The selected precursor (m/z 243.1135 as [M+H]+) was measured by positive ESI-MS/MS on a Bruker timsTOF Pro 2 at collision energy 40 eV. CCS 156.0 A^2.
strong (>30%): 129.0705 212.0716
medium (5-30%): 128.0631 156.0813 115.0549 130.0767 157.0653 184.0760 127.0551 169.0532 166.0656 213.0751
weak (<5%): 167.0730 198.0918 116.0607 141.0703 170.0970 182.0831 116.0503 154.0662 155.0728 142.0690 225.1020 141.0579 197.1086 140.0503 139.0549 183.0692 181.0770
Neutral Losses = CH5N (methylamine) to 212.0716
Formula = C14H14N2O2
Smiles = CNC(=O)c1cc(-c2ccccc2)c(C)[nH]c1=O
